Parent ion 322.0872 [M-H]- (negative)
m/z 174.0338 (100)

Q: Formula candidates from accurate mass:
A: C14H15ClFN5O (-1.4 ppm), C14H17N3O4S (+1.5 ppm), C12H22NO5PS (-3.6 ppm), C15H10FN7O (+4.3 ppm); 35 CHNOPSFCl formulas within 5 ppm
Q: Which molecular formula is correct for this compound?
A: C14H17N3O4S
Q: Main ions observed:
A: 174.0338 C5H8N3O2S-
Q: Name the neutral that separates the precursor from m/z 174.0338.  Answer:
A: C9H8O2
Q: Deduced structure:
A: Cc1cnn(C)c1S(=O)(=O)NCC(C(=O)O)c1ccccc1
Q: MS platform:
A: Orbitrap ID-X
Q: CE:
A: 15% (normalized)
